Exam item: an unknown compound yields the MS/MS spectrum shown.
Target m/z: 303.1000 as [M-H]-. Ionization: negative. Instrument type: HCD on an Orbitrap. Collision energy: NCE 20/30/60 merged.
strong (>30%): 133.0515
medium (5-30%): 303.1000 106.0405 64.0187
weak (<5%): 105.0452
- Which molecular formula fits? C16H12N6O
- Connectivity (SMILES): Cc1nnc2ccc(C(=O)Nc3cccc4ncccc34)nn12
